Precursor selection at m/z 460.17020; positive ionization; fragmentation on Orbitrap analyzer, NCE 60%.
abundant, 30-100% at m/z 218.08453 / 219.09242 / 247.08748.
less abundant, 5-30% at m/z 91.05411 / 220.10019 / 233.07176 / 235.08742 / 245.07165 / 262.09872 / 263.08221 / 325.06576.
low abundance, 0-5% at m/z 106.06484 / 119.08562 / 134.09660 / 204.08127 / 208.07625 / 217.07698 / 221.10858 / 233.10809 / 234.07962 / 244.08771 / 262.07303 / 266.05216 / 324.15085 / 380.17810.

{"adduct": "[M+H]+", "candidate_formulas": "C15H27F6N3O4S (+0.6 ppm), C26H23ClFN5 (+0.7 ppm), C18H29F3NO7P (-1.0 ppm), C26H25N3O3S (+2.7 ppm), C12H28F3N5O8S (+4.0 ppm); 118 CHNOPSFCl formulas within 5 ppm", "formula": "C26H25N3O3S", "diagnostic_ions": "91.05411 = benzyl/tropylium", "smiles": "O=S(C)(=O)Nc1c(-c2ccccc2)nc2ccccc2c1C(=O)NC(CC)c1ccccc1", "name": "Pavinetant"}
